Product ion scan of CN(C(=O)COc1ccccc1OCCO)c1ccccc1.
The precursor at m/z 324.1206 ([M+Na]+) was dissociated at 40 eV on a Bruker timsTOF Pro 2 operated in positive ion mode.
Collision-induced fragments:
131.0112 100
176.0454 31
170.0584 19
168.0575 5
148.0757 4
324.1201 4
Collision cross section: 175.6
